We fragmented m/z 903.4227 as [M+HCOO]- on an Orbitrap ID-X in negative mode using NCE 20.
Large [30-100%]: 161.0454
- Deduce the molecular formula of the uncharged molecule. C42H66O18
- Identify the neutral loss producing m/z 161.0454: C37H58O15
- Can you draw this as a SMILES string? COC1C(O)C(OC2CCC3(C)C(CCC4C3CCC3(C)C(C5=CC(=O)OC5)CCC43O)C2)OC(C)C1OC1OC(COC2OC(CO)C(O)C(O)C2O)C(O)C(O)C1O
- Title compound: Thevetin B
- Name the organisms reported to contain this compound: Thevetia peruviana, Thevetia neriifolia, Cerbera manghas, among others
